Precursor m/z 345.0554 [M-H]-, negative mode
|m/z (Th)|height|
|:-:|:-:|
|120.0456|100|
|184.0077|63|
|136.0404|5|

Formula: C16H14N2O5S
Fragments: 184.0077 C7H6NO3S-, 120.0456 C7H6NO-
Name: 1-(3-carbamoylbenzenesulfonyl)-2,3-dihydro-1H-indole-2-carboxylic acid
Smiles: NC(=O)c1cccc(S(=O)(=O)N2c3ccccc3CC2C(=O)O)c1
Instrument: Bruker timsTOF Pro 2
Collision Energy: 40 eV
Ccs: 172.9
